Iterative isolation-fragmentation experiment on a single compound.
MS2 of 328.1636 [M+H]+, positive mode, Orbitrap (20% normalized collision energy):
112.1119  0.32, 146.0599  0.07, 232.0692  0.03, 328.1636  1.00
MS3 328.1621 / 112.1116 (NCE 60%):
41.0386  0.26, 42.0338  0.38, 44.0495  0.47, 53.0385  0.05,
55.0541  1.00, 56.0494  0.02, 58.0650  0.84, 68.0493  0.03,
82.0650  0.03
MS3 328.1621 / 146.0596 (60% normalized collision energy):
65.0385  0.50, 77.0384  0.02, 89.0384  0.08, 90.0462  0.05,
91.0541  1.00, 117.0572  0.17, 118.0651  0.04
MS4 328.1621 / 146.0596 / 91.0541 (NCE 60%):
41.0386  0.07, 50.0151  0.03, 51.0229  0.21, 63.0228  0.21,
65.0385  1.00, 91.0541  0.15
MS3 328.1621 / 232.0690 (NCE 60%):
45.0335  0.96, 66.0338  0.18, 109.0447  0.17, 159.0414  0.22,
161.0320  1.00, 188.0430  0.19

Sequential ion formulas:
C16H21F3N3O+, minus C9H7F3N2O gives C7H14N+
C16H21F3N3O+, minus C7H13F3N2 gives C9H8NO+, minus C2HNO gives C7H7+
Question: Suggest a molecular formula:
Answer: C16H20F3N3O
Question: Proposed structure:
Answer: O=C(CN1CCCCCC1)NN=Cc1cccc(C(F)(F)F)c1
Question: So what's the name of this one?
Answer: 2-(1-azepanyl)-N'-[3-(trifluoromethyl)benzylidene]acetohydrazide
